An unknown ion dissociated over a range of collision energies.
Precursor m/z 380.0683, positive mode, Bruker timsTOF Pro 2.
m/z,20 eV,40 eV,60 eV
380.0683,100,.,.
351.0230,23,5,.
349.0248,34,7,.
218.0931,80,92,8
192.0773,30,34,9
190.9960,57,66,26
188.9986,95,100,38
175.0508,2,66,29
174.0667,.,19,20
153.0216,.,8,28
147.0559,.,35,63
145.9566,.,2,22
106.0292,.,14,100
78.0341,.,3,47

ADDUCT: [M+H]+
FRAGMENTS: 349.0248 C15H11Cl2N4O2+; 218.0931 C11H12N3O2+; 192.0773 C9H10N3O2+; 188.9986 C7H7Cl2N2+; 175.0508 C9H7N2O2+; 174.0667 C9H8N3O+; 153.0216 C7H6ClN2+; 147.0559 C8H7N2O+
FORMULA: C16H15Cl2N5O2
SMILES: Cc1cc(C(=O)NCCNc2ncc(Cl)cc2Cl)c2c(C)noc2n1
